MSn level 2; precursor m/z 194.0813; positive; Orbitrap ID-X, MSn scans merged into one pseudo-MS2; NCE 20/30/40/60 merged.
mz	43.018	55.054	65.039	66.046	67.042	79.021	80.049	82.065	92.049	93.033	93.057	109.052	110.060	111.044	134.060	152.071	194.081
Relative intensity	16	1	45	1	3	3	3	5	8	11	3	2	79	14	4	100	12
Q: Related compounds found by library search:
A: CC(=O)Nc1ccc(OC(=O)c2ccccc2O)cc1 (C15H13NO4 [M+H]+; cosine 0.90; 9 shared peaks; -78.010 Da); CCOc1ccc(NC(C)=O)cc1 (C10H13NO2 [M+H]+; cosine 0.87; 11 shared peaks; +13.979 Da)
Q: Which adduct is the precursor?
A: [M+H]+
Q: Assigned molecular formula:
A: C10H11NO3
Q: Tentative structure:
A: CC(=O)Nc1ccc(OC(C)=O)cc1
Q: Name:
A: Diacetamate
